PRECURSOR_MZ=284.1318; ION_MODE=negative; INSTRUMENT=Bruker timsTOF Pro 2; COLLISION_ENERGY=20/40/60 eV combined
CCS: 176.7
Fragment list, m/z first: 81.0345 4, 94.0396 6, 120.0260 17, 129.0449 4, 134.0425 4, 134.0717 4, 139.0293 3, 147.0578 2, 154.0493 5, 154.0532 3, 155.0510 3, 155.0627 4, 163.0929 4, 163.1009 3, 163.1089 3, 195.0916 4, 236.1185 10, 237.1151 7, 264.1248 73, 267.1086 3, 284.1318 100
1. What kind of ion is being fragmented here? [M-H]-
2. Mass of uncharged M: 285.1390
3. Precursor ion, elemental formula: C15H15FN5-
4. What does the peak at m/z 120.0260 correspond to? C7H3FN-
5. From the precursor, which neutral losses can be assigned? FH (hydrogen fluoride) to 264.1248
6. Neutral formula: C15H16FN5
7. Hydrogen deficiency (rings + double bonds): 10
8. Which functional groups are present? tertiary amine, nitrile, benzene ring, piperidine, aryl fluoride
9. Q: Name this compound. 4-fluoro-2-{[2-(1H-1,2,4-triazol-3-yl)piperidin-1-yl]methyl}benzonitrile
10. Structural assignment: N#Cc1ccc(F)cc1CN1CCCCC1c1nc[nH]n1
